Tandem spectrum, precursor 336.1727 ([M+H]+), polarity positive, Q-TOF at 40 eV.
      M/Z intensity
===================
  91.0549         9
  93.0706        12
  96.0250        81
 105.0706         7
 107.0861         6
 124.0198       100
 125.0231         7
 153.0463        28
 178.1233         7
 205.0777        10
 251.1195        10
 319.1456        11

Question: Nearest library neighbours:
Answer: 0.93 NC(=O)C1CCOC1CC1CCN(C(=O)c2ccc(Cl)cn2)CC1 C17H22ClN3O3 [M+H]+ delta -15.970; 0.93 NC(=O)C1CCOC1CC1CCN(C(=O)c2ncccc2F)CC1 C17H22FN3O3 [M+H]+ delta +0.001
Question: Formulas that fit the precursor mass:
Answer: C17H22FN3O3 (+2.7 ppm), C14H27Cl2N5 (+3.2 ppm), C14H26ClF4NO (+4.5 ppm), C22H22FNO (-9.3 ppm), C16H30ClNO2S (-9.4 ppm); 37 CHNOPSFCl formulas within 10 ppm
Question: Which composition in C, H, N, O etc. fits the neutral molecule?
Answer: C17H22FN3O3
Question: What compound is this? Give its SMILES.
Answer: NC(=O)C1CCOC1CC1CCN(C(=O)c2ccc(F)cn2)CC1
